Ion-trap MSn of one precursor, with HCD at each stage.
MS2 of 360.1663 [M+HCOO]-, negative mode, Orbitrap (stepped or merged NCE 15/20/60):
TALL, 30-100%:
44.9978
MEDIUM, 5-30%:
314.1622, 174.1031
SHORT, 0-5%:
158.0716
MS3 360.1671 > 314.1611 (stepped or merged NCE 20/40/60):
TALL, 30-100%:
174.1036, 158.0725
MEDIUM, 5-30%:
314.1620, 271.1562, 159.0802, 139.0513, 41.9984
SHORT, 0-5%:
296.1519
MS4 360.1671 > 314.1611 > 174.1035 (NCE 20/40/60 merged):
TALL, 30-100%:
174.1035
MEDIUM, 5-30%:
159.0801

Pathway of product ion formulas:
C17H22N5O4- -(CH2O2)-> C16H20N5O2- -(C6H8N2O2)-> C10H12N3-
FORMULA	C16H21N5O2
SMILES	CC(C)(C)c1cn2nc(C(=O)N3CCCC3C(N)=O)ccc2n1
NAME	1-{2-tert-butylimidazo[1,2-b]pyridazine-6-carbonyl}pyrrolidine-2-carboxamide
